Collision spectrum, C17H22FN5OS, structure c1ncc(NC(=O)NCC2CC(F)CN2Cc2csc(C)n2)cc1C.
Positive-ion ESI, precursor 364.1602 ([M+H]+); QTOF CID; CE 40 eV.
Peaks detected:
mz 213.0862 intensity 46; mz 135.0558 intensity 100; mz 112.0221 intensity 36; mz 70.9959 intensity 2
Collision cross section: 186.3
